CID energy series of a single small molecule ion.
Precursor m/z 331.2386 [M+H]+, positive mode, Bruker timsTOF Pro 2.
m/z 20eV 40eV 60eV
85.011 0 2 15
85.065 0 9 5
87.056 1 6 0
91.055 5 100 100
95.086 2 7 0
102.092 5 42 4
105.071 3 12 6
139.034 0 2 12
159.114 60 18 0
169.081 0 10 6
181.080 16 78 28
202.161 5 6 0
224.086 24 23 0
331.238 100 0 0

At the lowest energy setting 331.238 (C20H31N2O2+) is the base peak; at the highest, 91.055 (C7H7+) is.
Best-fit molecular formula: C20H30N2O2
Identified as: 2-[(2-benzylcyclohexyl)amino]-N-(oxan-4-yl)acetamide
Best-matching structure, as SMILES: O=C(CNC1CCCCC1Cc1ccccc1)NC1CCOCC1
